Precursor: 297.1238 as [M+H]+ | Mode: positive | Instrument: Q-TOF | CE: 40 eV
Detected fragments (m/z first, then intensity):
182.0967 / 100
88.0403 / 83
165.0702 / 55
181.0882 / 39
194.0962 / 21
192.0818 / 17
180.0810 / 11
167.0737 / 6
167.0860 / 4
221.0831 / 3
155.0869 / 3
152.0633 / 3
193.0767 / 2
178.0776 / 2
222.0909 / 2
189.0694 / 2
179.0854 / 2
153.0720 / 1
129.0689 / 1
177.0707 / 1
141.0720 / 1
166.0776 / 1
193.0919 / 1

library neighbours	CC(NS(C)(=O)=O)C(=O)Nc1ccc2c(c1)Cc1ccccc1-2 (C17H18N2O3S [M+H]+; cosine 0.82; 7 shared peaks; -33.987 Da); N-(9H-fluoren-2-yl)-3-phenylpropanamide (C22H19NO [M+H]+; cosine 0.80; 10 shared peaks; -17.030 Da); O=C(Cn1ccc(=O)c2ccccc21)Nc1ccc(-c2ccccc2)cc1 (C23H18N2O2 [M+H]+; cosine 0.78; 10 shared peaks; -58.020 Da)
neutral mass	296.1161
formula	C17H16N2O3
precursor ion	C17H17N2O3+
smiles	COC(=O)NCC(=O)Nc1ccc2c(c1)Cc1ccccc1-2
name	methyl N-{[(9H-fluoren-2-yl)carbamoyl]methyl}carbamate
